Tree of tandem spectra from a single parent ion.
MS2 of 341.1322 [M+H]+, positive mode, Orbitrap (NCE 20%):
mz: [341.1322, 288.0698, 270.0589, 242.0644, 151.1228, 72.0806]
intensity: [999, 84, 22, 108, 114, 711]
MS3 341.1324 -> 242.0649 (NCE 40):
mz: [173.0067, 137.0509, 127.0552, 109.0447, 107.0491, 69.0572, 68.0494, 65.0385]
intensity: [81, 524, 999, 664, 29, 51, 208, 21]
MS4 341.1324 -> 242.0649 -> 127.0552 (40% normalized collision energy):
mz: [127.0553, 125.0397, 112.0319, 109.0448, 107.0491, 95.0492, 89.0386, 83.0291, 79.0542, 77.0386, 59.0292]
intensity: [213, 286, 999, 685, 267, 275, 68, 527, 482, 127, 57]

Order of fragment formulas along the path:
C16H22FN2O3S+ -(C5H9NO)-> C11H13FNO2S+
formula: C16H21FN2O3S
smiles: Cc1cc(F)cc(S(=O)(=O)N2CCC(C(=O)N3CCCC3)C2)c1
